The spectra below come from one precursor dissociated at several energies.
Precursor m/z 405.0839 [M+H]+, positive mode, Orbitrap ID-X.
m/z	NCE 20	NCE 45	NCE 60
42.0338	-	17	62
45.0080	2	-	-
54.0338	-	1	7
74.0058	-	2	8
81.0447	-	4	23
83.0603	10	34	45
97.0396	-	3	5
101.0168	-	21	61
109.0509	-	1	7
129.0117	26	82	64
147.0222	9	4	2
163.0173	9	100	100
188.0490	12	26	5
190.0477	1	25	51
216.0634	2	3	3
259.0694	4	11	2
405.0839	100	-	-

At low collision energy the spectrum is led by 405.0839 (C15H16F3N4O4S+); at high energy, 163.0173 (C4H7N2O3S+) takes over.
What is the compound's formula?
C15H15F3N4O4S
Connectivity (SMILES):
Cn1cnc(S(=O)(=O)NC2CCN(c3cccc(OC(F)(F)F)c3)C2=O)c1
Name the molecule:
1-methyl-N-{2-oxo-1-[3-(trifluoromethoxy)phenyl]pyrrolidin-3-yl}-1H-imidazole-4-sulfonamide
